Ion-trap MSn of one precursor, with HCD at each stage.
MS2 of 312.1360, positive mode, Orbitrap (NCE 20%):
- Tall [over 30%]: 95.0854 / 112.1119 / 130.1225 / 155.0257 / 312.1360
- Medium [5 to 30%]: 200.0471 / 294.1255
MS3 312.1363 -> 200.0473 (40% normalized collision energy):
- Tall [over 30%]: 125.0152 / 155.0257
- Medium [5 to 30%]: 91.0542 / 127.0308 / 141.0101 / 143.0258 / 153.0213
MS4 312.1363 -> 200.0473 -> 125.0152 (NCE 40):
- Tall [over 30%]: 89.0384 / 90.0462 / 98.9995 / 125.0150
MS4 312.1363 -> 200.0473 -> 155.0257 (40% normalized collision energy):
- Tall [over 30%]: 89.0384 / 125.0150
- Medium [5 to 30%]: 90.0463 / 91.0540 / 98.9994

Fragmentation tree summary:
C16H23ClNO3+ -(C7H12O)-> C9H11ClNO2+ -(C2H5NO2)-> C7H6Cl+
C16H23ClNO3+ -(C7H12O)-> C9H11ClNO2+ -(CH3NO)-> C8H8ClO+
State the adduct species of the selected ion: [M+H]+. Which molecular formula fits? C16H22ClNO3. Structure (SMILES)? c1(Cl)ccc(OC)c(CC(=O)NC2CCCCC2CO)c1.
